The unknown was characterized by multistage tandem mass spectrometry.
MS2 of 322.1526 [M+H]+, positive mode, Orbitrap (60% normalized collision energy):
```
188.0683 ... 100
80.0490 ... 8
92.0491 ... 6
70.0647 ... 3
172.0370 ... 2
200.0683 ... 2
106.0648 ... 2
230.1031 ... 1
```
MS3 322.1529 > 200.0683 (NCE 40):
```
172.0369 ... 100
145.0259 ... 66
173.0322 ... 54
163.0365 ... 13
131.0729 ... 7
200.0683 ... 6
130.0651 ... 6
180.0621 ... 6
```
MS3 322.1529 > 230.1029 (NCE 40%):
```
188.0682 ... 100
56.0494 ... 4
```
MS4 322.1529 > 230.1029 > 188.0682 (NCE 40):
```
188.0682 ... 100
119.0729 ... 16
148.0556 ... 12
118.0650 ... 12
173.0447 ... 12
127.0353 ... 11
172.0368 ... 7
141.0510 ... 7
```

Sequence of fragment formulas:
C17H19F3N3+ -(C7H10N2)-> C10H9F3N+
C17H19F3N3+ -(C6H6N)-> C11H13F3N2+ -(C2H4N)-> C9H9F3N+
formula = C17H18F3N3
smiles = FC(F)(F)c1cccc(N2CCN(Cc3ccncc3)CC2)c1
name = 1-[(pyridin-4-yl)methyl]-4-[3-(trifluoromethyl)phenyl]piperazine
